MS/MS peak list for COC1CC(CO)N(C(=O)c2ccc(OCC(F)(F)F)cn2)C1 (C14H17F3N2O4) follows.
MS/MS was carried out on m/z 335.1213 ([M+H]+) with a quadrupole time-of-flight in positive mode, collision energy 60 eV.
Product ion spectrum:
mz = [76.0201, 80.0509, 93.0222, 98.0411, 101.0208, 108.0257, 114.0925, 121.0260, 128.0309, 156.0264, 176.0327, 194.0437];
intensity = [8, 3, 22, 2, 7, 7, 2, 2, 5, 13, 100, 8];
assignment = ["", "", "", "", "C2H4F3O+", "", "C6H12NO+", "", "C6H4F2N+", "", "C7H5F3NO+", ""]
Ion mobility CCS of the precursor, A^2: 173.6
